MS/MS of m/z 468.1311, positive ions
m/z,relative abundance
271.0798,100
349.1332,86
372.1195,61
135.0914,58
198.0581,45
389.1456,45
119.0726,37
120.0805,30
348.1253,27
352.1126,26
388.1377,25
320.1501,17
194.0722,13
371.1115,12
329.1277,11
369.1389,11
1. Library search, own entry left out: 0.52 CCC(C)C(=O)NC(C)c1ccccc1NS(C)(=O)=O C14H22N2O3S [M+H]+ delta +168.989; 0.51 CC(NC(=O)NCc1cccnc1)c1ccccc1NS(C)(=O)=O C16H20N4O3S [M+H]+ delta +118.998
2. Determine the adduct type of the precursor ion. [M+H]+
3. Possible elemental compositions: C20H20F3N5O3S (-0.2 ppm), C23H22FN5OS2 (-2.5 ppm), C12H27FN5O9PS (-2.8 ppm); 157 CHNOPSFCl formulas within 5 ppm
4. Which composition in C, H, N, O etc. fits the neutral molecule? C20H20F3N5O3S
5. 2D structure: CS(=O)(=O)N(C)c1cccc(CNc2nc(Nc3ccc(O)cc3)ncc2C(F)(F)F)c1
6. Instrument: Orbitrap ID-X
7. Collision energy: 45% (normalized)
